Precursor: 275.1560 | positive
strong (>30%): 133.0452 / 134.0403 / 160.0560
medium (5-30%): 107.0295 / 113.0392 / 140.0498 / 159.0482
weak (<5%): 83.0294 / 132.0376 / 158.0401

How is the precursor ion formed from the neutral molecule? [M+H]+. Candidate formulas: C18H23Cl (-0.4 ppm), C16H19FN2O (+2.1 ppm), C6H20F2N8S (-4.5 ppm), C19H18N2 (+6.3 ppm); 15 CHNOPSFCl formulas within 10 ppm. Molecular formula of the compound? C16H19FN2O. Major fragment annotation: 160.0560 C10H7FN+, 159.0482 C10H6FN+, 140.0498 C10H6N+. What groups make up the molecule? alcohol; tertiary amine; benzene ring; pyridine; piperidine; aryl fluoride. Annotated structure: c1ccc2c(F)ccc(CN3CCC(CO)CC3)c2n1. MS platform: Bruker timsTOF Pro 2. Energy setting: 60 eV. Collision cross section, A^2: 160.0.
